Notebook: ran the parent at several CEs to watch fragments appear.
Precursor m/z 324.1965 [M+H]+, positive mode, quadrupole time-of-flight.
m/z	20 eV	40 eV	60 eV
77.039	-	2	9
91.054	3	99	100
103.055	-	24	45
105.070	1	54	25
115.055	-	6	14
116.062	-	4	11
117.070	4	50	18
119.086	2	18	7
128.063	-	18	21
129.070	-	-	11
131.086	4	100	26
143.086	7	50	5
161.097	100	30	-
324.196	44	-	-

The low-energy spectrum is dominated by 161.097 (C11H13O+), the high-energy spectrum by 91.054 (C7H7+).
fragments	161.097 C11H13O+, 143.086 C11H11+, 131.086 C10H11+, 129.070 C10H9+, 128.063 C10H8+, 119.086 C9H11+, 117.070 C9H9+, 116.062 C9H8+
formula	C21H25NO2
smiles	Cc1cccc(CCNC(=O)C2(c3ccccc3)CCOCC2)c1
